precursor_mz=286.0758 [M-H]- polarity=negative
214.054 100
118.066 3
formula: C12H17NO5S
fragments: 214.054 C9H12NO3S-
groups: carboxylic acid, methoxy, sulfonamide, benzene ring
smiles: COCc1ccc(S(=O)(=O)N(C)CCC(=O)O)cc1
name: 3-[N-methyl-4-(methoxymethyl)benzenesulfonamido]propanoic acid
instrument: Bruker timsTOF Pro 2
collision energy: 20 eV
ccs: 164.4
